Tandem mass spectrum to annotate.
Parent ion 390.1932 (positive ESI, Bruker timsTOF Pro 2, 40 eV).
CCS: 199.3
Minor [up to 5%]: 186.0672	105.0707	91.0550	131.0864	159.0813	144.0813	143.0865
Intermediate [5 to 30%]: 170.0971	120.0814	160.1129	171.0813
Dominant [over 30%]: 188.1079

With [M+H]+ as the ion type, we get M = 390.1932 - 1.0073 = 389.1859.
77 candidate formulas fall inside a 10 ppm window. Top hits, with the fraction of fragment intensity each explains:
C19H24FN5O3 -1.0 ppm, 100%
C22H23N5O2 +1.9 ppm, 100%
C20H28N3O3P -2.3 ppm, 100%
C21H28ClN3O2 -2.8 ppm, 100%
C17H24ClN9 +4.1 ppm, 100%
Although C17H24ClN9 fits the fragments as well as C22H23N5O2 does, the formula is C22H23N5O2 (+1.9 ppm, RDBE 14).
Explaining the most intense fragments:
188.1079 C12H14NO+, loss of C10H10N4O
186.0672 C10H8N3O+, loss of C12H16N2O
171.0813 C12H11O+, loss of C10H13N5O
170.0971 C12H12N+, loss of C10H12N4O2
160.1129 C11H14N+, loss of C11H10N4O2
120.0814 C8H10N+, loss of C14H14N4O2
105.0707 C8H9+, loss of C14H15N5O2
What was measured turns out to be O=C(Cn1cnc(-c2ccccc2)n1)NC(CN1CCCC1=O)c1ccccc1, i.e. C22H23N5O2.
